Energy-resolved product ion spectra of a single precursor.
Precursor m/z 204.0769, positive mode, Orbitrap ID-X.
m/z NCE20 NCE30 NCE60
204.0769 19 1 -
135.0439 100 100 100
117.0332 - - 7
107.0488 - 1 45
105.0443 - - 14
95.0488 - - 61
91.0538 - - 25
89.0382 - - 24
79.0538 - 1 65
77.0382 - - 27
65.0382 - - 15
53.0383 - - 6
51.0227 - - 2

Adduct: [M+H]+
Fragments: 135.0439 C8H7O2+; 107.0488 C7H7O+; 95.0488 C6H7O+; 91.0538 C7H7+; 89.0382 C7H5+; 79.0538 C6H7+; 77.0382 C6H5+
Formula: C10H9N3O2
Smiles: O=C(O)c1cccc(Cn2cncn2)c1
